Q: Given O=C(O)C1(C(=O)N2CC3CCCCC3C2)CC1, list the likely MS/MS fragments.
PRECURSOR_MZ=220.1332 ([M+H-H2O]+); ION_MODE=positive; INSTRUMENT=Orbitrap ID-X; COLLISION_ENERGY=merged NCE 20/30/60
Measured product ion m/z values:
41.0385 = 151
55.0540 = 41
67.0540 = 198
69.0333 = 278
80.0492 = 29
81.0695 = 35
94.0646 = 33
95.0855 = 39
97.0284 = 846
107.0854 = 46
109.1013 = 75
114.0549 = 43
122.0966 = 36
124.1119 = 93
152.1071 = 224
174.0919 = 29
174.1290 = 32
202.1230 = 64
220.1334 = 999
